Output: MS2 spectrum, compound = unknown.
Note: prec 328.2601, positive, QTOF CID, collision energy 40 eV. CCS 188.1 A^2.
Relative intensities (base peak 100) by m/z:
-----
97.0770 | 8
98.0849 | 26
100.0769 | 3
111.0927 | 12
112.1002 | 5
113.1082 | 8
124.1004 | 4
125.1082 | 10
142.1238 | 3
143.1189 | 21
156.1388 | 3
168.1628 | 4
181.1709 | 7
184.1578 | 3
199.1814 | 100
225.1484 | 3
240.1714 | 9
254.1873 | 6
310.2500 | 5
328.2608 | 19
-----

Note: [M+H]+ assumed; M = 328.2601 - 1.0073 = 327.2528 Da.
Formula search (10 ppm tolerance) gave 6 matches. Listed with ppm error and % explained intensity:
C17H33N3O3 +1.9 ppm, 100%
C15H30FN7 -5.6 ppm, 79%
C10H30FN9O2 +6.6 ppm, 12%
The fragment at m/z 143.1189 argues against C15H30FN7, since only C17H33N3O3 gives a fit, namely C7H15N2O+.
C17H33N3O3 explains the most fragment signal, so it is taken as the formula (+1.9 ppm, 3 rings plus double bonds).
Fragment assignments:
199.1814 C11H23N2O+, loss of C6H11NO2
143.1189 C7H15N2O+, loss of C10H19NO2
125.1082 C7H13N2+, loss of C10H21NO3
111.0927 C6H11N2+, loss of C11H23NO3
98.0849 C5H10N2+, loss of C12H24NO3
Explained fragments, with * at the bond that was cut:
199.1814 *CN1CCN(CC(O)C(C)(C)C)CC1
143.1189 *CN1CCN(CC(*)O)CC1
111.0927 *CN1CCN(C*)CC1
Confirmed: C1COCCC1NC(=O)CN1CCN(CC(O)C(C)(C)C)CC1 (C17H33N3O3).
